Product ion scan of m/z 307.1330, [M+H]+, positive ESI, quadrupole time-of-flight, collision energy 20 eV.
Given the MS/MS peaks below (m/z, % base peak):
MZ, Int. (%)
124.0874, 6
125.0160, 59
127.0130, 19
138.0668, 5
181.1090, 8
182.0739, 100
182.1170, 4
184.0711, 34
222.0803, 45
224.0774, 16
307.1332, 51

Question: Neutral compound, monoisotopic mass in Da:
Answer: 306.1247
Question: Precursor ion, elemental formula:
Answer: C15H20ClN4O+
Question: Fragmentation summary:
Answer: 182.0739 C10H13ClN+; 181.1090 C8H13N4O+; 125.0160 C7H6Cl+
Question: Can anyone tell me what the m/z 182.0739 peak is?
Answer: C10H13ClN+
Question: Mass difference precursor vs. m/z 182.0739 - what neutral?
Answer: C5H7N3O
Question: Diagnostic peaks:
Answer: 125.0160 = chlorobenzyl
Question: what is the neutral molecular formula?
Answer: C15H19ClN4O
Question: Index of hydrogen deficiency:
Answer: 8
Question: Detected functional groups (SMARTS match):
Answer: amide; tertiary amine; benzene ring; pyrazole; aryl chloride
Question: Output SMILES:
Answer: CCN(CC(=O)Nc1ccn(C)n1)Cc1ccc(Cl)cc1
Question: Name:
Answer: 2-{[(4-chlorophenyl)methyl](ethyl)amino}-N-(1-methyl-1H-pyrazol-3-yl)acetamide
